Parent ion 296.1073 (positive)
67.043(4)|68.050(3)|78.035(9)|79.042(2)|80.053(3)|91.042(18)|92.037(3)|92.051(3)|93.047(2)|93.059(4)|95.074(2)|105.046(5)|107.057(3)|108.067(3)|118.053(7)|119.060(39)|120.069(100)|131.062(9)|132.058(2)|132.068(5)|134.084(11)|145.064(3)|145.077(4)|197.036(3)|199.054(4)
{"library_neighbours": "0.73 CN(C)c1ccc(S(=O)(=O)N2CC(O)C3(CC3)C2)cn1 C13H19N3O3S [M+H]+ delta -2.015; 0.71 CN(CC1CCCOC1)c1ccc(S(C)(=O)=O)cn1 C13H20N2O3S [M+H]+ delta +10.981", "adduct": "[M+H]+", "candidate_formulas": "C21H13NO (+1.0 ppm), C13H17N3O3S (+3.3 ppm), C16H13F4N (+5.5 ppm), C13H20ClF2NS (+9.2 ppm); 36 CHNOPSFCl formulas within 10 ppm", "formula": "C13H17N3O3S", "fragments": "134.084 C8H10N2+, 132.068 C8H8N2+, 120.069 C7H8N2+, 119.060 C7H7N2+, 118.053 C7H6N2+, 105.046 C6H5N2+, 91.042 C6H5N+, 78.035 C5H4N+", "smiles": "CS(=O)(=O)c1ccc(N2CCN(C3CC3)C(=O)C2)nc1", "name": "1-cyclopropyl-4-(5-methanesulfonylpyridin-2-yl)piperazin-2-one", "instrument": "Bruker timsTOF Pro 2", "collision_energy": "60 eV", "ccs": "174.0"}
